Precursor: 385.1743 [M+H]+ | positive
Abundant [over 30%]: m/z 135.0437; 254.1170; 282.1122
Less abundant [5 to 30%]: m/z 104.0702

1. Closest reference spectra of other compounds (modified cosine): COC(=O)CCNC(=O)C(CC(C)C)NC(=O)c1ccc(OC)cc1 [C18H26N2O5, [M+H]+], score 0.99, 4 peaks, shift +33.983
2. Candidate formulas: C14H21FN8O4 (+0.1 ppm), C14H29N2O8P (+2.3 ppm), C13H25FN4O8 (+3.6 ppm), C21H24N2O5 (-3.9 ppm); 48 CHNOPSFCl formulas within 5 ppm
3. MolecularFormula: C21H24N2O5
4. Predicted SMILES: COc1ccc(C(=O)NC(Cc2ccccc2)C(=O)NCCC(=O)OC)cc1
5. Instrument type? Orbitrap ID-X
6. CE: 20% (normalized)
